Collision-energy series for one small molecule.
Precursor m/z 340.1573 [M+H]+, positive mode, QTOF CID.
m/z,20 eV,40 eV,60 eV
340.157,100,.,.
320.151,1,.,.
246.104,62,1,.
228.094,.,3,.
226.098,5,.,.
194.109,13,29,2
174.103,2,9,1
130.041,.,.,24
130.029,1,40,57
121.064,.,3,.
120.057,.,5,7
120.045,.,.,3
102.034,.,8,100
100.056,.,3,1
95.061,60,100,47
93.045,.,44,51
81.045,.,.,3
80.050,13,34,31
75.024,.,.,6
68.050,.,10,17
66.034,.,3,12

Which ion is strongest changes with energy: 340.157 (C18H19FN5O+) at the low end, 102.034 (C7H4N+) at the high end.
FRAGMENTS: 246.104 C13H13FN3O+; 194.109 C10H13FN3+; 130.029 C8H4NO+; 102.034 C7H4N+; 95.061 C5H7N2+; 93.045 C5H5N2+; 80.050 C5H6N+; 68.050 C4H6N+
FORMULA: C18H18FN5O
SMILES: N#Cc1cccc(C(=O)NCC2CC(F)CN2Cc2cncnc2)c1
NAME: 3-cyano-N-{[(2S,4S)-4-fluoro-1-[(pyrimidin-5-yl)methyl]pyrrolidin-2-yl]methyl}benzamide
